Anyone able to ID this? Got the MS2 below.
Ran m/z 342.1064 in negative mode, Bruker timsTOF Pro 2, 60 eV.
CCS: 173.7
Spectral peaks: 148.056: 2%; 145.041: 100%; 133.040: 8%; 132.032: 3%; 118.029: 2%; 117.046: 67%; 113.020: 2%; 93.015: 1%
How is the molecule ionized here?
[M-H]-
For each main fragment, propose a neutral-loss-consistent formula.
145.041 C8H5N2O-, 133.040 C7H5N2O-, 117.046 C7H5N2-
State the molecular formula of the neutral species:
C18H15F2N3O2
Present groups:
amide; benzene ring; imidazole; aryl fluoride
Any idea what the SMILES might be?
c12c(F)ccc(F)c1CCN(C(=O)Cn1c(=O)[nH]c3ccccc31)C2
